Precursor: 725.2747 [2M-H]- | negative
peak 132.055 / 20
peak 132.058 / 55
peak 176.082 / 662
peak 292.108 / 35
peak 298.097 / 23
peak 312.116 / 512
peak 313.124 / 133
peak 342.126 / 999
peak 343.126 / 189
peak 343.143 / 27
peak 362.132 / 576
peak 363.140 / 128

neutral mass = 363.1394
formula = C18H19F2N3O3
precursor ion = C36H37F4N6O6-
fragments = 362.132 C18H18F2N3O3-, 342.126 C18H17FN3O3-, 312.116 C17H15FN3O2-
smiles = CC1Cc2c(C(=O)NC3(c4c(F)cccc4F)COC3)n[nH]c2C(C)O1
instrument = Bruker timsTOF Pro 2
collision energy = 20/40/60 eV combined
ccs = 265.7
